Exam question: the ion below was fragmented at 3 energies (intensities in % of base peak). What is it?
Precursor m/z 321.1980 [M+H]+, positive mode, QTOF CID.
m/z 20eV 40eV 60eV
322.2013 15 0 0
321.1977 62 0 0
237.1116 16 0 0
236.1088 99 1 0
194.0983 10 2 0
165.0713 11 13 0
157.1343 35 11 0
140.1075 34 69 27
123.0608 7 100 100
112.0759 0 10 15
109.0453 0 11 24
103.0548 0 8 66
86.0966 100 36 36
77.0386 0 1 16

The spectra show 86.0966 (C5H12N+) as the strongest signal at low energy, with 123.0608 (C8H8F+) taking its place at high energy.
1. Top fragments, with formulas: 236.1088 C13H15FNO2+, 165.0713 C10H10FO+, 157.1343 C8H17N2O+, 140.1075 C8H14NO+, 123.0608 C8H8F+, 112.0759 C6H10NO+, 109.0453 C7H6F+, 103.0548 C8H7+
2. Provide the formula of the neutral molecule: C18H25FN2O2
3. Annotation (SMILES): CC(CC(=O)NCCC(=O)N1CCCCC1)c1ccccc1F
